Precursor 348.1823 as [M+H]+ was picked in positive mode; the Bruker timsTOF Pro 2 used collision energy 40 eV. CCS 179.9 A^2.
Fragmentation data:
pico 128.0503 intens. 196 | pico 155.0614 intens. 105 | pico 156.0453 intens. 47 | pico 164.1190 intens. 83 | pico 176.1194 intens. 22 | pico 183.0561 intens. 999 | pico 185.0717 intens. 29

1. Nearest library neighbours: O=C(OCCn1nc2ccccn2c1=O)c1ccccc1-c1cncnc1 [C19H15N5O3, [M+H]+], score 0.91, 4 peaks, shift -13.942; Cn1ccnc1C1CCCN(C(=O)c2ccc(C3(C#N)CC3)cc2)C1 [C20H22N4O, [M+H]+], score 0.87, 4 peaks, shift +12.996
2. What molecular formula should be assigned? C20H21N5O
3. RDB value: 13
4. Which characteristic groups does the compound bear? amide; benzene ring; piperidine; pyrazole; pyrimidine
5. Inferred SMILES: Cc1cc(C2CCCN(C(=O)c3cncnc3-c3ccccc3)C2)[nH]n1
